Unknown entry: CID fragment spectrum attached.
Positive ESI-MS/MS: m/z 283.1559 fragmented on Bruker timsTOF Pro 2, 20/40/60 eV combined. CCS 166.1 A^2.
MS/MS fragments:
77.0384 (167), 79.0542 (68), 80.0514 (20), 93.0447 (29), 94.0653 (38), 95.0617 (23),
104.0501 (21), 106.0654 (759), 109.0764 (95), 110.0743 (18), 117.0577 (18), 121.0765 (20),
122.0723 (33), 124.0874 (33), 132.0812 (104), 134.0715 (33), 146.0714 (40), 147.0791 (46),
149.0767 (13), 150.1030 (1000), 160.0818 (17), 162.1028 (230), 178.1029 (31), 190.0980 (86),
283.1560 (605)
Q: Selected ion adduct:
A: [M+H]+
Q: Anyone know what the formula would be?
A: C16H18N4O
Q: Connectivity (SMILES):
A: Cc1ccnc(N(C)C2CCN(c3ccccc3)C2=O)n1
Q: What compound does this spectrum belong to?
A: 3-[methyl(4-methylpyrimidin-2-yl)amino]-1-phenylpyrrolidin-2-one
